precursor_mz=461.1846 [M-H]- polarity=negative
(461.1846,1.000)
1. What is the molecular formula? C22H30N4O5S
2. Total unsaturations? 10
3. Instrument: Orbitrap ID-X
4. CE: 20% (normalized)
